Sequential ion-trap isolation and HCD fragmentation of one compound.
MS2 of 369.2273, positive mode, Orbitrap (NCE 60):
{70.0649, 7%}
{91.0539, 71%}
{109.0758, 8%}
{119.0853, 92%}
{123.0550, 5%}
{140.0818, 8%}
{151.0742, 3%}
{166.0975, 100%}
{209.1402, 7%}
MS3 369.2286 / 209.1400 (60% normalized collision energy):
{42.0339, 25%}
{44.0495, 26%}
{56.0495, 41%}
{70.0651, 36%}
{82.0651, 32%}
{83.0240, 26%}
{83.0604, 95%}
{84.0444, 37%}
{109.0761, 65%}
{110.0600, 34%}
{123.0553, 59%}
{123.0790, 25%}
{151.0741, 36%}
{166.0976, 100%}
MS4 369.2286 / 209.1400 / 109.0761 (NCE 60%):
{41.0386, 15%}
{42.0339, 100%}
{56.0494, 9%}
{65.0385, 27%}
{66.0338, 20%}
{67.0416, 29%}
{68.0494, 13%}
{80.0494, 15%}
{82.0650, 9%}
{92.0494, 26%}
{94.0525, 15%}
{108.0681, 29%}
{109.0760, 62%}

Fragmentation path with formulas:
C21H29N4O2+, minus C11H12O gives C10H17N4O+, minus C4H8N2O gives C6H9N2+
{"adduct": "[M+H]+", "formula": "C21H28N4O2", "smiles": "O=C(CC(C)(C)c1ccccc1)N1CCN(c2nc(C)cc(OC)n2)CC1"}
